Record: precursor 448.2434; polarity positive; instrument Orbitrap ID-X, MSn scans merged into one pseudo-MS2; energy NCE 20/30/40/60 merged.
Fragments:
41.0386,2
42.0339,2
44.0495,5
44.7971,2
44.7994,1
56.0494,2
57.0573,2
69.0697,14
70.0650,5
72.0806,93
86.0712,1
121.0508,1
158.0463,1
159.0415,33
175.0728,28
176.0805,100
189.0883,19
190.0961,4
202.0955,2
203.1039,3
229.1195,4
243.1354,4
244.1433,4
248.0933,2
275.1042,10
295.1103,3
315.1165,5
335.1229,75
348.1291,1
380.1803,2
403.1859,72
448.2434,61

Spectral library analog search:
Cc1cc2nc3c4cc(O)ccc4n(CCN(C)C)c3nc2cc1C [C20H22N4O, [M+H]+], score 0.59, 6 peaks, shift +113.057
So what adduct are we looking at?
[M+H]+
What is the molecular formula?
C22H28F3N7
Annotate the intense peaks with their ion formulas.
403.1859 C20H22F3N6+; 335.1229 C15H14F3N6+; 315.1165 C15H13F2N6+; 72.0806 C4H10N+; 69.0697 C5H9+
Q: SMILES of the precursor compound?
c1(NCc2cccc(C(F)(F)F)c2)nc(NCCN(C)C)nc2c1ncn2C(C)C1CC1
